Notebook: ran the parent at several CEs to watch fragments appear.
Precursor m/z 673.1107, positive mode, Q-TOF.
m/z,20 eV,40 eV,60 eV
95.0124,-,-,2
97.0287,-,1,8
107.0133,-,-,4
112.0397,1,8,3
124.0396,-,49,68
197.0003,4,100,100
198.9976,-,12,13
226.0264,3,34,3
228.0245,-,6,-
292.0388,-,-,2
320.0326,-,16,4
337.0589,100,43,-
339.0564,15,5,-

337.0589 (C15H14ClN2O5+) rules the low-energy spectrum, and 197.0003 (C9H6ClO3+) rules the high-energy one.
{"adduct": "[2M+H]+", "fragments": "337.0589 C15H14ClN2O5+; 320.0326 C15H11ClNO5+; 226.0264 C10H9ClNO3+; 197.0003 C9H6ClO3+; 124.0396 C6H6NO2+", "formula": "C15H13ClN2O5", "smiles": "NC(=O)c1coc(CNC(=O)c2cc(Cl)c3c(c2)OCCO3)c1"}
